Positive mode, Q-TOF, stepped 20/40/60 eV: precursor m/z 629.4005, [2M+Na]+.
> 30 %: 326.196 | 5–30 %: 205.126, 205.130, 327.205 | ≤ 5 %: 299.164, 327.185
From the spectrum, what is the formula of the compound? C16H25N5O. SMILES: CC(=O)N(CC1CCCN1Cc1nc(C2CC2)n[nH]1)C1CC1. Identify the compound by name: N-cyclopropyl-N-({1-[(3-cyclopropyl-1H-1,2,4-triazol-5-yl)methyl]pyrrolidin-2-yl}methyl)acetamide.
